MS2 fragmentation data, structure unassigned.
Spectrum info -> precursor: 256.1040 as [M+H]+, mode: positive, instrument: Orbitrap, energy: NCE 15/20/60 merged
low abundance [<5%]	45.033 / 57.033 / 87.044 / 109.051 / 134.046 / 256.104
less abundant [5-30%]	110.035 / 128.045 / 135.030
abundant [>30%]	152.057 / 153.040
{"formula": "C9H13N5O4", "class": "Imidazopyrimidines / Purines and purine derivatives", "np_class": "Alkaloids; Pseudoalkaloids", "smiles": "Nc1nc(=O)c2ncn(COC(CO)CO)c2[nH]1", "name": "Ganciclovir"}
